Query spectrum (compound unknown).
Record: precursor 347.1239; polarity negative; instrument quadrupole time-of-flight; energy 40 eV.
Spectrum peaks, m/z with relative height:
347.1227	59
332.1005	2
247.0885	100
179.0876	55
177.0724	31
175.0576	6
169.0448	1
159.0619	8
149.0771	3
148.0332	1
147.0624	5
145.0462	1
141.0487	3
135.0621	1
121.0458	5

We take [M-H]-, so the intact neutral weighs 347.1239 + 1.0073 = 348.1312 Da.
At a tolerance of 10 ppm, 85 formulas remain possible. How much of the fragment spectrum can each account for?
C11H21FN8S2 -0.8 ppm, 100%
C18H21FN2O2S +1.1 ppm, 100%
C10H17FN8O5 +1.7 ppm, 100%
C13H16F4N6O -2.9 ppm, 100%
C10H20N8O4S -4.7 ppm, 100%
The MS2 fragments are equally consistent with C18H21FN2O2S and with C11H21FN8S2; C18H21FN2O2S is the formula (+1.1 ppm, RDBE 9).
Main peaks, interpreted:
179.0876 C11H12FO-, loss of C7H8N2OS
177.0724 C11H10FO-, loss of C7H10N2OS
159.0619 C11H8F-, loss of C7H12N2O2S
147.0624 C10H8F-, loss of C8H12N2O2S
141.0487 C6H9N2S-, loss of C12H11FO2
121.0458 C8H6F-, loss of C10H14N2O2S
So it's CC(C)c1cnc(NC(=O)C2(c3ccc(F)cc3)CCOCC2)s1, which fits C18H21FN2O2S.
